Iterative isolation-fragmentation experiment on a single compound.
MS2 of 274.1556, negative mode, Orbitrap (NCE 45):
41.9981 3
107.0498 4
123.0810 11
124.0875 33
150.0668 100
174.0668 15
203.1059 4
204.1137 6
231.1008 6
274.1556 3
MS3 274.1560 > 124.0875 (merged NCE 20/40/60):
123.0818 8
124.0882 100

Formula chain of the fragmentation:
C15H20N3O2- -(C9H10O2)-> C6H10N3-
{"adduct": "[M-H]-", "formula": "C15H21N3O2", "smiles": "CCc1[nH]nc(NC(=O)c2cc(C(C)C)oc2C)c1C", "name": "N-(3-ethyl-4-methyl-1H-pyrazol-5-yl)-2-methyl-5-(propan-2-yl)furan-3-carboxamide"}
